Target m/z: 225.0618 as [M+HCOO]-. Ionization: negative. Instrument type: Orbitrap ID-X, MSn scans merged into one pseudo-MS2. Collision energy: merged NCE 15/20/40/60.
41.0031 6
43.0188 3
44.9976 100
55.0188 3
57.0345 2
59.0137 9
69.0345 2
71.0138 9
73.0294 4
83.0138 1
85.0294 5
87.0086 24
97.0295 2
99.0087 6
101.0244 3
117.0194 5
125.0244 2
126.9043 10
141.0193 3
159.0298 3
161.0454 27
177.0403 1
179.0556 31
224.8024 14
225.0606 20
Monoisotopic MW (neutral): 180.0634
Composition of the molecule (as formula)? C6H12O6
Biosynthetic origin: Carbohydrates / Polyols / Cyclitols
Suggested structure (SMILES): OC1C(O)C(O)C(O)C(O)C1O
Molecule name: inositol
In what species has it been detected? Glycine max, Pisum sativum, Phaseolus vulgaris, Cornus florida and 18 more
